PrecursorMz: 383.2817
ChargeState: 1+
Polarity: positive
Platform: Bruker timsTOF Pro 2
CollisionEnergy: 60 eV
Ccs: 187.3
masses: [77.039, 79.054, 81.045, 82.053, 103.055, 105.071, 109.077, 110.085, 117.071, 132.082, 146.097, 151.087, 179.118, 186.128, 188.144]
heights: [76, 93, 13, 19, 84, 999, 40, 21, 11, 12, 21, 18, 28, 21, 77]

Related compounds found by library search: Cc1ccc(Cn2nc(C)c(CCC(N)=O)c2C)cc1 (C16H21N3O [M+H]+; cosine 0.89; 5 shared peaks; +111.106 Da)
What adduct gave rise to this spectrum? [M+H]+
Based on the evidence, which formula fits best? C23H34N4O
Which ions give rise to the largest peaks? 188.144 C13H18N+; 109.077 C6H9N2+; 105.071 C8H9+; 103.055 C8H7+; 79.054 C6H7+; 77.039 C6H5+
Which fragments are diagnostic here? 77.039 = phenyl
Identify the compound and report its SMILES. N(C1CCN(CCc2ccccc2)CC1)C1CCCOC1c1nccn1CC
Which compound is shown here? N-[(2S,3S)-2-(1-ethyl-1H-imidazol-2-yl)oxan-3-yl]-1-(2-phenylethyl)piperidin-4-amine
